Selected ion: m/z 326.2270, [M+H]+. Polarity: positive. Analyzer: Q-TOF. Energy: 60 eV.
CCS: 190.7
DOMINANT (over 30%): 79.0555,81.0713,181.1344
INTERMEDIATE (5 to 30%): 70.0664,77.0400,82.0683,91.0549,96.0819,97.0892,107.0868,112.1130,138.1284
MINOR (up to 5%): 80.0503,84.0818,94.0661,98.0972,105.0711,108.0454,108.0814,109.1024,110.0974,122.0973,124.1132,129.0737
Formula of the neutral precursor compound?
C17H31N3OS
Identify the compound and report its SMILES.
CSC1CCCCC1NC(=O)NC1CC2CCCC(C1)N2C
